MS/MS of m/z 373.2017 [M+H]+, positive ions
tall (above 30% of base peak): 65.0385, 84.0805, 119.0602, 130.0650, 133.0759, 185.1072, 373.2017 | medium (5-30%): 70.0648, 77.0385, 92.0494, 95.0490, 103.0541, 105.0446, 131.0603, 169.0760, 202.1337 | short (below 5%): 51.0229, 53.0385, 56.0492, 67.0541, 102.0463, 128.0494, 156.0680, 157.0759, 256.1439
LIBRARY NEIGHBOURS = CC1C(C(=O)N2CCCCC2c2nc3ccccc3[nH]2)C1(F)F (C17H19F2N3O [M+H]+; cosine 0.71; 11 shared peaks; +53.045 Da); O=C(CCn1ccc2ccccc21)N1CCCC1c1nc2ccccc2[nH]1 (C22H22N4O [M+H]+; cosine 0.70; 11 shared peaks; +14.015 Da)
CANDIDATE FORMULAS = C15H28N6O3S (+0.2 ppm), C13H22F2N10O (-0.5 ppm), C23H24N4O (-1.6 ppm), C10H23F3N10O2 (-3.6 ppm); 32 CHNOPSFCl formulas within 5 ppm
FORMULA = C23H24N4O
RDBE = 14
NAME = 1-[2-(1H-benzimidazol-2-yl)piperidin-1-yl]-3-(1H-indol-1-yl)propan-1-one
SMILES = O=C(CCn1ccc2ccccc21)N1CCCCC1c1nc2ccccc2[nH]1
INSTRUMENT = Orbitrap ID-X, MSn scans merged into one pseudo-MS2
COLLISION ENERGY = merged NCE 20/40/45/60
